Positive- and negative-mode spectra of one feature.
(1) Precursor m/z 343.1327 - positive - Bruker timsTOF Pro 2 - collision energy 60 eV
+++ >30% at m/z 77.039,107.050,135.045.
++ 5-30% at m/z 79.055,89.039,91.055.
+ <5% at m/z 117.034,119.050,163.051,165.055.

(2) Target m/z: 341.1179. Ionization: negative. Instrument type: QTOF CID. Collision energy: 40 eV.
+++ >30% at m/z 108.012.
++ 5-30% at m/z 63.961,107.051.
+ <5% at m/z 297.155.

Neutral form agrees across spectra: 342.1254 from 343.1327 as [M+H]+, 342.1252 from 341.1179 as [M-H]-.
Q: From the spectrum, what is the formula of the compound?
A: C15H22N2O5S
Q: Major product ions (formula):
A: from the [M-H]- precursor, 108.012 C2H6NO2S-; 107.051 C7H7O-; 63.961 O2S-
Q: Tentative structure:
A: CCNS(=O)(=O)C1CCN(Cc2cc(C(=O)O)ccc2OC)C1
